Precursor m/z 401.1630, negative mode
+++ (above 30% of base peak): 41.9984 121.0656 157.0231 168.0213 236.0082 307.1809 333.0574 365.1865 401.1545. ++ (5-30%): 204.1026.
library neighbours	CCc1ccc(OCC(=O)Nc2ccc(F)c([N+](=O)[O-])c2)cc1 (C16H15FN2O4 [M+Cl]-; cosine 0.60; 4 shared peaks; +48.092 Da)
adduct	[M+Cl]-
formula	C22H26N2O3
fragments	365.1865 C22H25N2O3-, 307.1809 C20H23N2O-, 121.0656 C8H9O-, 41.9984 CNO-
smiles	CCc1cccc(OCC(=O)Nc2cccc(C(=O)N3CCCCC3)c2)c1
name	2-(3-ethylphenoxy)-N-[3-(1-piperidinylcarbonyl)phenyl]acetamide
instrument	Orbitrap ID-X, MSn scans merged into one pseudo-MS2
collision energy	stepped or merged NCE 15/20/40/60
